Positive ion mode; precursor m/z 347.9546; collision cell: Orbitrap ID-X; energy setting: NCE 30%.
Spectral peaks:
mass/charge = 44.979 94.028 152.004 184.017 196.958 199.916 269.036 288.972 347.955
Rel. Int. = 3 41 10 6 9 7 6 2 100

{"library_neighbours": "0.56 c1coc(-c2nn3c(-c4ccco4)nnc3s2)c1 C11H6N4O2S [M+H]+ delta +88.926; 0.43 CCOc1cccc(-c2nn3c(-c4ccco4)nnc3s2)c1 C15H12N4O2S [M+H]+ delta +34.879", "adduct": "[M+H]+", "formula": "C12H6BrN5OS", "smiles": "Brc1cncc(-c2nn3c(-c4ccco4)nnc3s2)c1"}
